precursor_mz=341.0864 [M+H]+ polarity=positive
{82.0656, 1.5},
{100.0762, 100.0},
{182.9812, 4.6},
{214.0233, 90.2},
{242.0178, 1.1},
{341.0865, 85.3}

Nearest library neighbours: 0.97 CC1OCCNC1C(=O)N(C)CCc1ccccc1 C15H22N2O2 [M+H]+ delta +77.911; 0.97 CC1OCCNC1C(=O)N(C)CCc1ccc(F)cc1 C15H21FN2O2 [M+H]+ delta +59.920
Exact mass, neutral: 340.0786
Determine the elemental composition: C15H21BrN2O2
Functional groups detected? amide, secondary amine, benzene ring, morpholine, aryl bromide
Annotation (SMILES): CC1OCCNC1C(=O)N(C)CCc1ccc(Br)cc1
Instrument: Bruker timsTOF Pro 2
Collision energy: 20 eV
CCS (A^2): 162.6
